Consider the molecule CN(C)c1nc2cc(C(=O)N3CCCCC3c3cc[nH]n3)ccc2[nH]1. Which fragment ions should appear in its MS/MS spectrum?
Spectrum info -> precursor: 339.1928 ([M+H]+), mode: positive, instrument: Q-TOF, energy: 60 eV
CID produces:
'90.0346': 33,
'92.0499': 21,
'104.0501': 70,
'117.0452': 65,
'118.0532': 56,
'119.0605': 57,
'131.0613': 999,
'133.0764': 196,
'145.0643': 678,
'160.0879': 922,
'174.0670': 23,
'188.0827': 203
